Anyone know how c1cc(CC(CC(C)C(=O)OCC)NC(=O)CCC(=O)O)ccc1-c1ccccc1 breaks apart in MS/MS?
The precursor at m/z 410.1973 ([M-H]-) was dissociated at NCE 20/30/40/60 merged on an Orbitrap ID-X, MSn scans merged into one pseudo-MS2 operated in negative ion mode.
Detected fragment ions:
over 30%	99.0087 [C4H3O3-] 167.0865 [C13H11-] 98.0247 [C4H4NO2-] 41.9983 [CNO-]
5 to 30%	410.1961 [C24H28NO5-] 55.0187 [C3H3O-] 392.1856 [C24H26NO4-] 264.1387 [C18H18NO-]
